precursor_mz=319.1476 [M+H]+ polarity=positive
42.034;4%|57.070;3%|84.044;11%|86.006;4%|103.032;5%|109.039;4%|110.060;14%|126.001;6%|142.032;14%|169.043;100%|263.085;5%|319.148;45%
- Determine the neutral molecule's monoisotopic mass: 318.1402
- Formulas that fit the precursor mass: C17H22N2O2S (+0.4 ppm), C15H24FO4P (+2.2 ppm), C10H25ClFN4O2P (+4.9 ppm); 24 CHNOPSFCl formulas within 5 ppm
- Neutral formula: C17H22N2O2S
- The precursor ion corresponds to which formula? C17H23N2O2S+
- Major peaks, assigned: 263.085 C13H15N2O2S+, 169.043 C7H9N2OS+, 126.001 C5H4NOS+, 109.039 C5H5N2O+, 57.070 C4H9+
- What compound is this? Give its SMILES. Cc1cc(=O)nc(SCCOc2ccc(C(C)(C)C)cc2)[nH]1
- Instrument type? Orbitrap ID-X
- Energy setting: NCE 20/30/60 merged
